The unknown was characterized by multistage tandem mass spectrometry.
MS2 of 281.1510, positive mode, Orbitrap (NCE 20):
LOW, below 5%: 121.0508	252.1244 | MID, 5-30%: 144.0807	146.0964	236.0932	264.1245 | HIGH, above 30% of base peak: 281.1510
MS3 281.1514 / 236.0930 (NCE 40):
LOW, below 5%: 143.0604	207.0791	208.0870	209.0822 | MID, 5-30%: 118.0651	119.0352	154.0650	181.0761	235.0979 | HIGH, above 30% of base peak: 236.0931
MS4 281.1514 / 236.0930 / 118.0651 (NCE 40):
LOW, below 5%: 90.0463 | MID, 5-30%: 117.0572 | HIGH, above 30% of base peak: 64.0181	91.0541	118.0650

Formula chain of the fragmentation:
C15H17N6+, minus C2H7N gives C13H10N5+, minus C5H2N4 gives C8H8N+
ADDUCT: [M+H]+
FORMULA: C15H16N6
SMILES: NCCC1CN(c2ncnc3[nH]ncc23)c2ccccc21
